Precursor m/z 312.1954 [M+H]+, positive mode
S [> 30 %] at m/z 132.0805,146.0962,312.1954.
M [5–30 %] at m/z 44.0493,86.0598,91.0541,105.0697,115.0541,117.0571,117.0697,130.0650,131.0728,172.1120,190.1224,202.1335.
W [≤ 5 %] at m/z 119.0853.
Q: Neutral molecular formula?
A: C20H25NO2
Q: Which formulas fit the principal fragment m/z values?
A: 190.1224 C12H16NO+; 172.1120 C12H14N+; 146.0962 C10H12N+; 132.0805 C9H10N+; 117.0697 C9H9+
Q: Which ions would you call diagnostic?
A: 91.0541 = benzyl/tropylium
Q: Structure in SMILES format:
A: c1ccc2c(c1)CCN(CC(O)COc1c(C)cccc1C)C2
Q: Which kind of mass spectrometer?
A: Orbitrap ID-X, MSn scans merged into one pseudo-MS2
Q: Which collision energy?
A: merged NCE 20/40/45/60
